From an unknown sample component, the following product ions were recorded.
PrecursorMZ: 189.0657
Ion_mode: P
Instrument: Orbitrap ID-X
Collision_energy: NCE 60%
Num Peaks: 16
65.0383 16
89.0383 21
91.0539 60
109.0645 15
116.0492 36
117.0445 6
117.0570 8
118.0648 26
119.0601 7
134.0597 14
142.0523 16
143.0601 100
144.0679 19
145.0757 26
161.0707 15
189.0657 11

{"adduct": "[M+H]+", "neutral_mass": "188.0586", "precursor_ion": "C10H9N2O2+", "fragments": "145.0757 C9H9N2+; 144.0679 C9H8N2+; 143.0601 C9H7N2+", "neutral_losses": "CO2 (carbon dioxide) to 145.0757; CH2O2 (formic acid (or H2O + CO)) to 143.0601", "formula": "C10H8N2O2", "rdbe": "8", "groups": "carboxylic acid; benzene ring", "smiles": "Cc1cc2nccnc2cc1C(=O)O", "name": "7-Methylquinoxaline-6-carboxylic acid"}
